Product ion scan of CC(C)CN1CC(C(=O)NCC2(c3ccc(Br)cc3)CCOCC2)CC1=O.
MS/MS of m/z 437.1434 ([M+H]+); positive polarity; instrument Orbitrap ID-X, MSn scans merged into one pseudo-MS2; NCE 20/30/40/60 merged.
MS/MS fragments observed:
(57.0696,18)[C4H9+] (84.0441,10)[C4H6NO+] (86.0961,100)[C5H12N+] (100.0391,3)[C4H6NO2+] (128.0619,3) (141.0698,3)[C11H9+] (156.0932,4)[C12H12+] (168.9648,9)[C7H6Br+] (185.1282,3)[C9H17N2O2+] (235.0117,2)[C12H12Br+] (352.0540,3)[C16H19BrNO3+] (437.1431,15)[C21H30BrN2O3+]
